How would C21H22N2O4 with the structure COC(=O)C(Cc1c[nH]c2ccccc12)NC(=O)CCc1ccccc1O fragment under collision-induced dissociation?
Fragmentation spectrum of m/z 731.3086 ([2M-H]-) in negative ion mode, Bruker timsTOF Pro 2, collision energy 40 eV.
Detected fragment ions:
```text
147.046   3 C9H7O2-,
160.076   8 C10H10NO-,
204.066   59 C11H10NO3-,
216.066   4 C12H10NO3-,
236.093   94 C12H14NO4-,
248.093   15 C13H14NO4-,
333.124   7 C20H17N2O3-,
365.151   100 C21H21N2O4-
```
Ion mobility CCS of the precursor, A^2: 257.6
